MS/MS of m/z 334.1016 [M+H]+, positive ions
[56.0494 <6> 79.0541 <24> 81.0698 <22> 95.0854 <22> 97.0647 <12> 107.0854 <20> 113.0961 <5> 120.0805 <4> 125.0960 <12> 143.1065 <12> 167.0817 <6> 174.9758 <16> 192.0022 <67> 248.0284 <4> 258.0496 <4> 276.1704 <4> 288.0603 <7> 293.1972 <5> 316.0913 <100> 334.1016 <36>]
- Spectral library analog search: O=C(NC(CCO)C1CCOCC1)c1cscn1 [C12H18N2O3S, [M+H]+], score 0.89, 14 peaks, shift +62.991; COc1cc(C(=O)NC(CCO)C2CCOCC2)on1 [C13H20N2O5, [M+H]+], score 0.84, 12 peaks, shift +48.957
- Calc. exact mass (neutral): 333.0943
- Possible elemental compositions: C15H18ClF2NO3 (0.0 ppm), C14H10F3N7 (-2.0 ppm), C8H18ClF2N7OS (-2.1 ppm), C8H15ClF3N7O2 (+4.6 ppm); 36 CHNOPSFCl formulas within 5 ppm
- Candidate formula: C15H18ClF2NO3
- Formula, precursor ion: C15H19ClF2NO3+
- Best-matching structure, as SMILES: O=C(NC(CCO)C1CCOCC1)c1cc(F)c(F)cc1Cl
- Instrument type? Orbitrap ID-X
- Which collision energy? 20% (normalized)
